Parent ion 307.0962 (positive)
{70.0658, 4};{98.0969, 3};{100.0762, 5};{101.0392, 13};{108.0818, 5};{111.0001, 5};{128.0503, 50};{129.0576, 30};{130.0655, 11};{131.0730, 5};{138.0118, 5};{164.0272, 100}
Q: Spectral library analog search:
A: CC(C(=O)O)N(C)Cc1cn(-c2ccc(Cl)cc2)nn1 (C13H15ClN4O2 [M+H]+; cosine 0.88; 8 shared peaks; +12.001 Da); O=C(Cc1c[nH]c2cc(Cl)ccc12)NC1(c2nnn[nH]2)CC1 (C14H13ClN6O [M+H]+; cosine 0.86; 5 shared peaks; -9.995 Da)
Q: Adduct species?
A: [M+H]+
Q: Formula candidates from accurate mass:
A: C14H15ClN4O2 (+1.9 ppm), C12H11FN6O3 (+4.1 ppm), C17H19FS2 (-7.5 ppm), C7H11F5N6O2 (+8.4 ppm); 66 CHNOPSFCl formulas within 10 ppm
Q: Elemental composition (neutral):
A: C14H15ClN4O2
Q: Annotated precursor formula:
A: C14H16ClN4O2+
Q: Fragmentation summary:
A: 111.0001 C6H4Cl+; 100.0762 C5H10NO+; 70.0658 C4H8N+
Q: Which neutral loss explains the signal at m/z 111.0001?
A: C8H12N4O2
Q: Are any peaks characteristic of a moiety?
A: 70.0658 = pyrrolinium (proline/pyrrolidine immonium)
Q: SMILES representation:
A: O=C(O)C1CCCN1Cc1cn(-c2ccc(Cl)cc2)nn1
Q: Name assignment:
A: 1-{[1-(4-chlorophenyl)-1H-1,2,3-triazol-4-yl]methyl}pyrrolidine-2-carboxylic acid
Q: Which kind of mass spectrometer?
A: Bruker timsTOF Pro 2
Q: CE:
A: 40 eV
Q: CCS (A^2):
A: 174.3
